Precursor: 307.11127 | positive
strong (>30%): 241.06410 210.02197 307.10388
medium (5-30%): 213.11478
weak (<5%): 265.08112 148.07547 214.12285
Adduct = [M+H]+
Formula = C15H18N2O3S
Precursor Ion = C15H19N2O3S+
Fragments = 241.06410 C10H13N2O3S+, 213.11478 C14H15NO+, 210.02197 C9H8NO3S+
Smiles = CNS(=O)(=O)c1ccc(NC(=O)C2CC3C=CC2C3)cc1
Instrument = Orbitrap ID-X
Collision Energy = NCE 20
